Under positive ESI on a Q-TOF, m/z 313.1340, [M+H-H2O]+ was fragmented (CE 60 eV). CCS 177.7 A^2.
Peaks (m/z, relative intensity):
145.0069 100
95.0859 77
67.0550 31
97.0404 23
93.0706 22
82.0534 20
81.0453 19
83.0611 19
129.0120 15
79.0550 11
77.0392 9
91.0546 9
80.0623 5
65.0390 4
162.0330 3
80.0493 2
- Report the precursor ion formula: C13H21N4O3S+
- For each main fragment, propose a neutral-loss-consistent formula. 145.0069 C4H5N2O2S+, 97.0404 C4H5N2O+, 95.0859 C7H11+, 93.0706 C7H9+, 67.0550 C5H7+
- Identify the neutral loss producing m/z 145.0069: C9H16N2O
- Molecular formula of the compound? C13H22N4O4S
- double_bond_equivalents: 5
- In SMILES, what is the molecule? Cn1cc(S(=O)(=O)NCC(=O)NCC2(O)CCCCC2)cn1
